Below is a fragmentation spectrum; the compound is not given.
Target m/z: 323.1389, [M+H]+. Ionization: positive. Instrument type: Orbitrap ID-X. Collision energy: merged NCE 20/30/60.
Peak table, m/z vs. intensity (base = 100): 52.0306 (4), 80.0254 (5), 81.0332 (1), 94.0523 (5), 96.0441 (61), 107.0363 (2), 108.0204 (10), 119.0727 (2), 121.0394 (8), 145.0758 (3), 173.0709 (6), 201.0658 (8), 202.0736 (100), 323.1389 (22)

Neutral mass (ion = [M+H]+): 323.1389 - 1.0073 = 322.1316 Da.
There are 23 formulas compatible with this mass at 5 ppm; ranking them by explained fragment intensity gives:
C19H18N2O3 -0.4 ppm, 100%
C13H19N6O2P +2.8 ppm, 100%
C16H19FN2O4 -3.9 ppm, 100%
C12H15FN8O2 +4.4 ppm, 100%
C9H16F2N8O3 +0.9 ppm, 99%
Coverage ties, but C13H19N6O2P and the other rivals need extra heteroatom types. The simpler C19H18N2O3 is right (-0.4 ppm; RDBE 12).
Reading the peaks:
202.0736 C11H10N2O2+, loss of C8H9O
201.0658 C11H9N2O2+, loss of C8H10O
173.0709 C10H9N2O+, loss of C9H10O2
121.0394 C6H5N2O+, loss of C13H14O2
108.0204 C6H4O2+, loss of C13H15N2O
96.0441 C5H6NO+, loss of C14H13NO2
94.0523 C5H6N2+, loss of C14H13O3
80.0254 C5H4O+, loss of C14H15N2O2
52.0306 C4H4+, loss of C15H15N2O3
These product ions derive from Cc1ccc(C)c(OCc2ccc(C(=O)Nc3ccncc3)o2)c1, molecular formula C19H18N2O3.
